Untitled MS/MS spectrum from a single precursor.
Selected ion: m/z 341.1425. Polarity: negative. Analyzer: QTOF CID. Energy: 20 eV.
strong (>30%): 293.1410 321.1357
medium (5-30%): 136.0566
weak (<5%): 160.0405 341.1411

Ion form [M-H]-; neutral M computed as 341.1425 + 1.0073 = 342.1498.
Taking C18H19FN4O2 from the 55 candidates at 10 ppm (+1.7 ppm error, RDBE 11).
Formulas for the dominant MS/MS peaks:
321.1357 C18H17N4O2-, loss of hydrogen fluoride (FH)
293.1410 C17H17N4O-, loss of CHFO
160.0405 C9H6NO2-, loss of C9H12FN3
136.0566 C8H7FN-, loss of C10H11N3O2
Cleaved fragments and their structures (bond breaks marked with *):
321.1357 *c1cccc2c1N(C(=O)C(=O)Nc1cnc(C(C)(C)C)nc1)CC2
136.0566 *N1CCc2cccc(F)c21
All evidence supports C18H19FN4O2 with the connectivity n1cc(NC(=O)C(=O)N2CCc3cccc(F)c32)cnc1C(C)(C)C.
